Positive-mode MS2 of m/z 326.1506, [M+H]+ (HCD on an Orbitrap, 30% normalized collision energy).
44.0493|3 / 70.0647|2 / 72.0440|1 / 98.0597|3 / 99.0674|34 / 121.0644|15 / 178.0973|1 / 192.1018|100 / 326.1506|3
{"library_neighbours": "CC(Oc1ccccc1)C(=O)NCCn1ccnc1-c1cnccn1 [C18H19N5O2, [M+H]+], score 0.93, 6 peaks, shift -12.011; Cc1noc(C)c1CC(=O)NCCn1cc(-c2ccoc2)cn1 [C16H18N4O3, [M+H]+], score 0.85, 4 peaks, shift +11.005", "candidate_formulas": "C12H25Cl2N5O (-0.9 ppm), C10H21ClFN7O2 (+1.2 ppm), C18H19N3O3 (+2.1 ppm), C16H24NO4P (-3.0 ppm), C10H23N5O5S (+4.1 ppm); 18 CHNOPSFCl formulas within 5 ppm", "formula": "C18H19N3O3", "fragments": "192.1018 C11H14NO2+; 121.0644 C8H9O+; 99.0674 C5H9NO+; 98.0597 C5H8NO+", "smiles": "C(CNC(=O)C(C)Oc1ccccc1)n1cc(-c2ccoc2)cn1"}
